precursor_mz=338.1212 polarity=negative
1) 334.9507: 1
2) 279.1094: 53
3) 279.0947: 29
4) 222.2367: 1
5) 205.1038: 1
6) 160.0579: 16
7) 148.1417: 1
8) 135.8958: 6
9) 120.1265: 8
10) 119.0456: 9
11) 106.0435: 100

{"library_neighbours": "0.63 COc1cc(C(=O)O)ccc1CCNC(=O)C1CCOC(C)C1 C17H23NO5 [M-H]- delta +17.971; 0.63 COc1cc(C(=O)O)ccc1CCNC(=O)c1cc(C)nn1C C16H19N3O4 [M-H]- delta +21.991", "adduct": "[M-H]-", "formula": "C17H19F2NO4", "fragments": "279.1094 C15H15F2NO2-, 160.0579 C7H8F2NO-", "smiles": "COc1cc(C(=O)O)ccc1CCNC(=O)C1CC2(C1)CC2(F)F", "name": "4-[2-({1,1-difluorospiro[2.3]hexan-5-yl}formamido)ethyl]-3-methoxybenzoic acid", "instrument": "Bruker timsTOF Pro 2", "collision_energy": "40 eV", "ccs": "196.5"}
